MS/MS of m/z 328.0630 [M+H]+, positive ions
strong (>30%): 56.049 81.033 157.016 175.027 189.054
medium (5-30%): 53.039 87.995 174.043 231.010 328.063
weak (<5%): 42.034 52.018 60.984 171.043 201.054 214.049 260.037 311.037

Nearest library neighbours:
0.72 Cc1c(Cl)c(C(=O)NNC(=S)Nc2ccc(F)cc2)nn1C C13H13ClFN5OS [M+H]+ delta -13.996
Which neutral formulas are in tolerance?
C12H14ClN5O2S (+0.2 ppm), C18H14FNS2 (+1.7 ppm), C11H12F3NO7 (-2.6 ppm); 43 CHNOPSFCl formulas within 5 ppm
State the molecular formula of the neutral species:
C12H14ClN5O2S
Which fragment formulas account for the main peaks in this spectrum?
231.010 C7H8ClN4OS+; 189.054 C6H10ClN4O+; 174.043 C6H9ClN3O+; 157.016 C6H6ClN2O+; 81.033 C5H5O+; 53.039 C4H5+
Molecular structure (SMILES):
N(Cc1ccco1)C(=S)NNC(=O)c1nn(C)c(C)c1Cl
Instrument:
Orbitrap ID-X, MSn scans merged into one pseudo-MS2
CE:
stepped or merged NCE 15/20/40/60
